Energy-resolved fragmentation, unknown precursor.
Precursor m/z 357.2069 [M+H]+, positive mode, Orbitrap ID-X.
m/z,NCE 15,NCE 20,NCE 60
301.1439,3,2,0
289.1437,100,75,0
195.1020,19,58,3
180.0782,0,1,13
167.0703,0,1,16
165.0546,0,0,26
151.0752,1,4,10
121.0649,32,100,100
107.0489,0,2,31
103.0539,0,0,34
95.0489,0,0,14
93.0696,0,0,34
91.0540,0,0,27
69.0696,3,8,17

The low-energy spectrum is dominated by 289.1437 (C17H21O4+), the high-energy spectrum by 121.0649 (C8H9O+).
Write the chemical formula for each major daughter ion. 289.1437 C17H21O4+; 195.1020 C11H15O3+; 180.0782 C10H12O3+; 167.0703 C9H11O3+; 165.0546 C9H9O3+; 121.0649 C8H9O+; 107.0489 C7H7O+; 103.0539 C8H7+
What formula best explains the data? C22H28O4
Candidate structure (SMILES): COc1cc(CCc2ccc(OCC=C(C)C)cc2)cc(OC)c1OC
